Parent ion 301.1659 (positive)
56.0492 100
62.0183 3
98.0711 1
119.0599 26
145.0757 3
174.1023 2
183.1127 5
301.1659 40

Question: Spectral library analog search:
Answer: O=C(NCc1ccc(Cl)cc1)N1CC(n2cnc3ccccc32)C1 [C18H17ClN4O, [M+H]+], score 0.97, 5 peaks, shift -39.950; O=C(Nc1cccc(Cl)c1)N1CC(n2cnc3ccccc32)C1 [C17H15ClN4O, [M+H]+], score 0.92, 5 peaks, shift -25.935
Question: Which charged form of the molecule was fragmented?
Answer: [M+H]+
Question: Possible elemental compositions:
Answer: C16H20N4O2 (0.0 ppm), C16H28OS2 (+1.6 ppm), C13H24ClF3N2 (+2.0 ppm), C10H26Cl2N6 (-3.3 ppm), C15H24O6 (+4.4 ppm); 13 CHNOPSFCl formulas within 5 ppm
Question: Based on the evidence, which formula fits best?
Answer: C16H20N4O2
Question: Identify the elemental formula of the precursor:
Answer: C16H21N4O2+
Question: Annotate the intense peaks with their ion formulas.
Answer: 183.1127 C9H15N2O2+, 119.0599 C7H7N2+, 56.0492 C3H6N+
Question: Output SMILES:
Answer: O=C(NC1CCOCC1)N1CC(n2cnc3ccccc32)C1
Question: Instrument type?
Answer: Orbitrap ID-X
Question: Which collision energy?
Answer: NCE 30%
